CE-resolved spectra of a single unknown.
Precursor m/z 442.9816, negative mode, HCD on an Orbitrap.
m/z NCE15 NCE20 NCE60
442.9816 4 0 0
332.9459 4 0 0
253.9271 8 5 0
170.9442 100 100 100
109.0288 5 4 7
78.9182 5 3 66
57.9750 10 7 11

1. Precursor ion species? [M-H]-
2. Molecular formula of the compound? C18H13BrN4O3S
3. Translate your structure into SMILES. Brc1ccc(OCc2nnc3sc(C4COc5ccccc5O4)nn23)cc1
